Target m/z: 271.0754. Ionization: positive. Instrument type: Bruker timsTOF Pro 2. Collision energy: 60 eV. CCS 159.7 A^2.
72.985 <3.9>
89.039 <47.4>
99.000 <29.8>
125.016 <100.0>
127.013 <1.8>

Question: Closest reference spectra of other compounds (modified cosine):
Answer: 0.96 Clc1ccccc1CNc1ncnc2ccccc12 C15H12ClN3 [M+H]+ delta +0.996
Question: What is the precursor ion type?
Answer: [M+H]+
Question: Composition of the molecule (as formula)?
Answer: C14H11ClN4
Question: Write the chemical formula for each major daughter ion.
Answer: 125.016 C7H6Cl+, 89.039 C7H5+
Question: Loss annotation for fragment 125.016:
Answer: C7H6N4
Question: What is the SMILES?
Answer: Clc1ccc(Cn2ccnc2-c2cnccn2)cc1
Question: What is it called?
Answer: 2-{1-[(4-chlorophenyl)methyl]-1H-imidazol-2-yl}pyrazine
